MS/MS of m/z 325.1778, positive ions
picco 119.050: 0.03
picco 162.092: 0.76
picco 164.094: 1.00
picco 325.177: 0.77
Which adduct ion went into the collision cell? [M+H]+. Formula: C17H20N6O. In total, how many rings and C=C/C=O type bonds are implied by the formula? 11. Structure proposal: Cc1cccc(C(=O)NCCNc2c(C)c(C)nc3ncnn23)c1. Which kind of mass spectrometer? Bruker timsTOF Pro 2. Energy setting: 20 eV. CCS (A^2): 182.1.
